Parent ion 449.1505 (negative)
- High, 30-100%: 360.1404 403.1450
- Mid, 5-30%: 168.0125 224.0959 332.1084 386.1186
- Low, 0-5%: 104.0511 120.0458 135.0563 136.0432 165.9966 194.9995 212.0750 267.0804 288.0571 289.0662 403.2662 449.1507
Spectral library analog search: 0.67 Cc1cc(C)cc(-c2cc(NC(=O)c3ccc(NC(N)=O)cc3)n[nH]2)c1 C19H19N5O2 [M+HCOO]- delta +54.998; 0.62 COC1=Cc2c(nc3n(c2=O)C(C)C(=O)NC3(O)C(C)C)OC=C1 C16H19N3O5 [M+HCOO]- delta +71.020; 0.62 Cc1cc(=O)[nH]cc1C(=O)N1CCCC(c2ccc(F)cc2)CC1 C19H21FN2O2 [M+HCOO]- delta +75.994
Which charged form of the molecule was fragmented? [M+HCOO]-
Composition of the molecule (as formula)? C19H24N4O4S
Fragmentation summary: 403.1450 C19H23N4O4S-, 360.1404 C18H22N3O3S-, 332.1084 C16H18N3O3S-
Losses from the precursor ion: CH2O2 (formic acid from the adduct) to 403.1450
Annotation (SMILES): CCN(CC)S(=O)(=O)c1ccc(CNC(=O)c2cccc(NC(N)=O)c2)cc1
MS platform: Bruker timsTOF Pro 2
Energy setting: 20/40/60 eV combined
Collision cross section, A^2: 204.7
